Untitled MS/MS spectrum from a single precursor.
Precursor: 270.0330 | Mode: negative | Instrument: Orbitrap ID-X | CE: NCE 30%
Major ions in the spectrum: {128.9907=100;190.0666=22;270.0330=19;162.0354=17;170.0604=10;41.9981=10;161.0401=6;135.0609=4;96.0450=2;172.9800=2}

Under [M-H]-, neutral M equals 270.0330 + 1.0073 = 271.0403 Da.
Candidate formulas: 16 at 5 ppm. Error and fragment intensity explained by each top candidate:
C6H12ClFN5O2P +0.6 ppm, 86%
C11H11FNO4P -2.6 ppm, 100%
C12H11ClFNO3 -3.2 ppm, 100%
Fragment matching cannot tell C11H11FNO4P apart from C12H11ClFNO3; the correct formula is C12H11ClFNO3 (-3.2 ppm, RDBE 7).
Peak-by-peak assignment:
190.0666 C11H9FNO-, loss of CHClO2
170.0604 C11H8NO-, loss of CH2ClFO2
161.0401 C10H6FO-, loss of C2H4ClNO2
128.9907 C6H3ClF-, loss of C6H7NO3
41.9981 CNO-, loss of C11H10ClFO2; cyanate
Observed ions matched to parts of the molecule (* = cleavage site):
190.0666 *c1c(F)cccc1C(=O)N1CCCC1*
128.9907 *c1cccc(F)c1Cl
The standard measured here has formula C12H11ClFNO3 and structure O=C(O)C1CCCN1C(=O)c1cccc(F)c1Cl.
